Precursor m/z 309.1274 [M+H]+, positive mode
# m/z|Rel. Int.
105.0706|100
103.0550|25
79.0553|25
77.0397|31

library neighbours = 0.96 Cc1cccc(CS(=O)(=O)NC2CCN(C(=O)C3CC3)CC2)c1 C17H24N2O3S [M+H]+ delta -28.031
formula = C15H20N2O3S
fragments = 105.0706 C8H9+, 103.0550 C8H7+, 79.0553 C6H7+, 77.0397 C6H5+
smiles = Cc1cccc(CS(=O)(=O)Cc2noc(CC(C)C)n2)c1
instrument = Bruker timsTOF Pro 2
collision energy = 60 eV
ccs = 167.9
